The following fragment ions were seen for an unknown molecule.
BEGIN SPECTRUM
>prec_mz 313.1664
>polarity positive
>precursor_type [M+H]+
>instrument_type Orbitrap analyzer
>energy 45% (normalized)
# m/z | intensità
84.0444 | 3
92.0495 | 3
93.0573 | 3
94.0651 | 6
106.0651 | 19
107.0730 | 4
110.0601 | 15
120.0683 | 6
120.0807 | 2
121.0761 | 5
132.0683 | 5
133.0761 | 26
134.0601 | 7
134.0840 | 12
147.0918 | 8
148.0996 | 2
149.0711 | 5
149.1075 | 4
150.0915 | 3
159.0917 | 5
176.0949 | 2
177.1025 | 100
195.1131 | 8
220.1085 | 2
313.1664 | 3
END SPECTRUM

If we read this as [M+H]+, the neutral should be 313.1664 - 1.0073 = 312.1591 Da.
16 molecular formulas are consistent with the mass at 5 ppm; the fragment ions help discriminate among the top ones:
C17H20N4O2 +1.6 ppm, 100%
C14H21FN4O3 -2.1 ppm, 100%
C15H25N2O3P -3.7 ppm, 99%
Rather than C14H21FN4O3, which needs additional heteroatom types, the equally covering C17H20N4O2 is selected (+1.6 ppm, RDBE 10).
Fragment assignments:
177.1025 C10H13N2O+, loss of C7H8N2O
147.0918 C9H11N2+, loss of C8H10N2O2
134.0840 C8H10N2+, loss of C9H11N2O2
134.0601 C8H8NO+, loss of C9H13N3O
133.0761 C8H9N2+, loss of C9H12N2O2
Substructures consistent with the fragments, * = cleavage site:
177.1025 *Cc1cccc(N2CCOCC2)n1
It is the C17H20N4O2 compound drawn as Cc1cccc(C(=O)NCc2cccc(N3CCOCC3)n2)n1.
